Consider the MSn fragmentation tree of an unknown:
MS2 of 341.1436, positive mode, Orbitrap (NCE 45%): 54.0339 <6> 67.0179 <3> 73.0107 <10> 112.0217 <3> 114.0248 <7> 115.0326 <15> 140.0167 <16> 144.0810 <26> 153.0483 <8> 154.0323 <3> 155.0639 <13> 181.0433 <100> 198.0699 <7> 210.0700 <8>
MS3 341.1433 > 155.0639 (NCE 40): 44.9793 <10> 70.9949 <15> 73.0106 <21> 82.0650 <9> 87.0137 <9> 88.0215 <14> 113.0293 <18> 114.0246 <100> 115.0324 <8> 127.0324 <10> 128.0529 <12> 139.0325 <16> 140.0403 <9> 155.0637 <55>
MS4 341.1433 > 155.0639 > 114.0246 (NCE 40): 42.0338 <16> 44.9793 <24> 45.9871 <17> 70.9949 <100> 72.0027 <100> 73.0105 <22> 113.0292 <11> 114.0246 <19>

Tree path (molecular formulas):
C18H21N4OS+ -(C11H10N2O)-> C7H11N2S+ -(C3H5)-> C4H6N2S+
ADDUCT: [M+H]+
FORMULA: C18H20N4OS
CLASS: Organoheterocyclic compounds > Indoles and derivatives > Indoles
SMILES: Cc1nc(NC2CC2)sc1C(=O)NCCc1c[nH]c2ccccc12
